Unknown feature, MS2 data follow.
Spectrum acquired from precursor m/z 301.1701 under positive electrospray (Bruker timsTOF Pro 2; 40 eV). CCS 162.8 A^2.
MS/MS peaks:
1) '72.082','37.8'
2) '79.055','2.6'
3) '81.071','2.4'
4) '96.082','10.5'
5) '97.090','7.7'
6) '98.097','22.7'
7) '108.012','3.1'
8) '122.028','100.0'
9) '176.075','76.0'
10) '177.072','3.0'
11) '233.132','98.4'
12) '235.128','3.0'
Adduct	[M+H]+
Formula	C13H24N4O2S
Smiles	CN(CCn1cccn1)CC1CCCN(S(C)(=O)=O)C1
